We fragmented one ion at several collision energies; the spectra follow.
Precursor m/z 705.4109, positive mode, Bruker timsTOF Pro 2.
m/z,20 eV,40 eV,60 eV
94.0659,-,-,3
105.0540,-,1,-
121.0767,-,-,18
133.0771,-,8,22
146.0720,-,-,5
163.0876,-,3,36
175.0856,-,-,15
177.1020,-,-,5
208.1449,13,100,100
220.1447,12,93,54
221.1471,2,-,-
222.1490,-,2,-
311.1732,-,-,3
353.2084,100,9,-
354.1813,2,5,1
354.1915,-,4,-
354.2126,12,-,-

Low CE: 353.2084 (C19H25N6O+) most intense. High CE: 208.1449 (C11H18N3O+) most intense.
What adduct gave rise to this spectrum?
[2M+H]+
Give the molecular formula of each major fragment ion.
353.2084 C19H25N6O+, 220.1447 C12H18N3O+, 208.1449 C11H18N3O+, 163.0876 C9H11N2O+, 133.0771 C8H9N2+, 121.0767 C7H9N2+
Formula:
C19H24N6O
Tentative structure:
CCN1C(=O)CCC(CNc2nc(C)ccc2C#N)C1c1cnn(C)c1
